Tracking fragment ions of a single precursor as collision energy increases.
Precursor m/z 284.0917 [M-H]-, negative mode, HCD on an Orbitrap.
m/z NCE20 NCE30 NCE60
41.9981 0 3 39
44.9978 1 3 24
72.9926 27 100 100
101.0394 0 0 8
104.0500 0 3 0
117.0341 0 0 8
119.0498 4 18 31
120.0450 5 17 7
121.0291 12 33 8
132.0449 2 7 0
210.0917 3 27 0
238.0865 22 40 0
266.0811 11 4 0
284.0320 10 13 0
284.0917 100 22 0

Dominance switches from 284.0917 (C16H14NO4-) to 72.9926 (C2HO3-) across the collision energy range.
formula	C16H15NO4
class	Benzenoids > Benzene and substituted derivatives > Benzoic acids and derivatives
smiles	O=C(NC(c1ccccc1)C(O)C(=O)O)c1ccccc1
